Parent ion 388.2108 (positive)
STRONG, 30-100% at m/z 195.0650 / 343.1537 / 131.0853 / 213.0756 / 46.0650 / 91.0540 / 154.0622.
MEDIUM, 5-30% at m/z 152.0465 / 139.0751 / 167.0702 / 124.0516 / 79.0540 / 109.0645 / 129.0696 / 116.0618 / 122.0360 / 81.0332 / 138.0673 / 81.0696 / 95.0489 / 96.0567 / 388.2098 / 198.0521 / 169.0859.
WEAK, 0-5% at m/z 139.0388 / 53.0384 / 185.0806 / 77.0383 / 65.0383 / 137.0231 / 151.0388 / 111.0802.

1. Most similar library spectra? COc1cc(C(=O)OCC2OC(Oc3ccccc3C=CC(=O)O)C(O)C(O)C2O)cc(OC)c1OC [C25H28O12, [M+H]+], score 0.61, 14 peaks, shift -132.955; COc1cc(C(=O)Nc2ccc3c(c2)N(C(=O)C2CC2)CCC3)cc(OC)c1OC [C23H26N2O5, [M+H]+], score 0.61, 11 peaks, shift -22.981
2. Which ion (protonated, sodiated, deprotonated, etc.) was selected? [M+H]+
3. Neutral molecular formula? C22H29NO5
4. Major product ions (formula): 343.1537 C20H23O5+, 195.0650 C10H11O4+, 131.0853 C10H11+
5. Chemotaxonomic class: Benzoic acids and derivatives
6. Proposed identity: 2-(dimethylamino)-2-phenylbutyl 3,4,5-trimethoxybenzoate
7. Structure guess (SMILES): CCC(COC(=O)c1cc(OC)c(OC)c(OC)c1)(c1ccccc1)N(C)C
8. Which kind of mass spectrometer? Orbitrap ID-X
9. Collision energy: stepped or merged NCE 15/20/60
